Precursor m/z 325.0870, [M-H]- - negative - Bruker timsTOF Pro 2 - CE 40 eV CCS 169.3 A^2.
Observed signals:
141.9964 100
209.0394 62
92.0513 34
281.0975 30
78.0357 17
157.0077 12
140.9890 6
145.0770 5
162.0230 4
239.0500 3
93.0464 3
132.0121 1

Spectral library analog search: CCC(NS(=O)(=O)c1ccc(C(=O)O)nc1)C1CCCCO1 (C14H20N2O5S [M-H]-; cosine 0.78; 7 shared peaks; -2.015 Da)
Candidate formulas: C14H18N2O5S (+1.9 ppm), C12H21ClFN2O3P (-6.0 ppm), C13H21Cl2FN2O2 (-6.5 ppm); 76 CHNOPSFCl formulas within 10 ppm
Formula: C14H18N2O5S
Report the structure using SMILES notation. c1cc(S(=O)(=O)NC2(CC=C)CCOCC2)cnc1C(=O)O
